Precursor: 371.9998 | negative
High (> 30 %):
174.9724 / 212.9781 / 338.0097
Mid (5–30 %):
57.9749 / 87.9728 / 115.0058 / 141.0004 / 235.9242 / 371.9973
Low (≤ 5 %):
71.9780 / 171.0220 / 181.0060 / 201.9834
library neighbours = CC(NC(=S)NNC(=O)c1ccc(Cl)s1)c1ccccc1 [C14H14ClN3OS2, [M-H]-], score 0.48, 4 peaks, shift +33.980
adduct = [M-H]-
formula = C12H12ClN5O3S2
smiles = Cn1ncc(Cl)c1C(=O)NC(=S)NNS(=O)(=O)c1ccccc1
instrument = Orbitrap ID-X
collision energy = 15% (normalized)
